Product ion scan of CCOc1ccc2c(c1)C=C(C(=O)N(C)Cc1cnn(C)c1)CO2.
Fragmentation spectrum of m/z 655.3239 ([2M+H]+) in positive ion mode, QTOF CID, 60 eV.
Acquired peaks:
S (30-100%): 95.0605; 203.0712
M (5-30%): 124.0878; 175.0767; 232.0983
W (0-5%): 147.0453
Ion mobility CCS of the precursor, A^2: 254.6
